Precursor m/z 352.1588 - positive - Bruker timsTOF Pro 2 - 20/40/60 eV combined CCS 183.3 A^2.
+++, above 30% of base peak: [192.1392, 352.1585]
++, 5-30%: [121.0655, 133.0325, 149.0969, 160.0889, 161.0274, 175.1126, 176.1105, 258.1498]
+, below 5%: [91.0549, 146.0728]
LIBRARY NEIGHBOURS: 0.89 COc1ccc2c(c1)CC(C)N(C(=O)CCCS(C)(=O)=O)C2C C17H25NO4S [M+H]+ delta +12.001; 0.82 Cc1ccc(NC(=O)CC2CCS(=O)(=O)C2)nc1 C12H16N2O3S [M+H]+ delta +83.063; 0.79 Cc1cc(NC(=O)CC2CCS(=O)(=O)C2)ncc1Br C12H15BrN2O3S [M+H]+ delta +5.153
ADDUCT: [M+H]+
CANDIDATE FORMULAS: C18H25NO4S (+3.1 ppm), C16H22FN5OS (-3.9 ppm), C8H24ClF2N9S (-4.8 ppm), C15H21N5O5 (-7.8 ppm); 52 CHNOPSFCl formulas within 10 ppm
FORMULA: C18H25NO4S
SMILES: COc1ccc2c(c1)CC(C)N(C(=O)CC1CCS(=O)(=O)C1)C2C
